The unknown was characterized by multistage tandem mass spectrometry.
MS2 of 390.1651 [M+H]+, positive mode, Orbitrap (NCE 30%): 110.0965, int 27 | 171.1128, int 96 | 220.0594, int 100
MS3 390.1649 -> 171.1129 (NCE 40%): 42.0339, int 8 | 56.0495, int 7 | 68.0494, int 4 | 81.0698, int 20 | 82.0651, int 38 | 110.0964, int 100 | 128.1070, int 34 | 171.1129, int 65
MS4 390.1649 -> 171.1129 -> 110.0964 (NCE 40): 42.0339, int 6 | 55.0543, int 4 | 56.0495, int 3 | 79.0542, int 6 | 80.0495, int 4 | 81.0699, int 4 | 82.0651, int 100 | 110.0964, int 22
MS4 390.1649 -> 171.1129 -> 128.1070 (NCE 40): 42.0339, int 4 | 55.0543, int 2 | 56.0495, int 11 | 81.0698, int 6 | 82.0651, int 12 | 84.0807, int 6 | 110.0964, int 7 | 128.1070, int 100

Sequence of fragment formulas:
C20H25FN3O2S+ -(C12H10FNS)-> C8H15N2O2+ -(CH3NO2)-> C7H12N+
C20H25FN3O2S+ -(C12H10FNS)-> C8H15N2O2+ -(CHNO)-> C7H14NO+
{"formula": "C20H24FN3O2S", "name": "Ibiglustat", "smiles": "CC(C)(NC(=O)OC1CN2CCC1CC2)c1csc(-c2ccc(F)cc2)n1"}
